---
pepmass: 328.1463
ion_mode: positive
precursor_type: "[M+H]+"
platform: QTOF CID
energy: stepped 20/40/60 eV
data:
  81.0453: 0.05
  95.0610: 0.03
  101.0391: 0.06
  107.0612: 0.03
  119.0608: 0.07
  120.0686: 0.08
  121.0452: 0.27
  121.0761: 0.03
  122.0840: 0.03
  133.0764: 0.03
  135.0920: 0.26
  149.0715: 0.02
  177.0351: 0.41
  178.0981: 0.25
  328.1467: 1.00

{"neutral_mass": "327.1383", "precursor_ion": "C18H19FN3O2+", "formula": "C18H18FN3O2", "rdbe": "11", "smiles": "Cc1ccc(F)c2oc(C(=O)N3CCCC(c4ncc[nH]4)C3)cc12"}
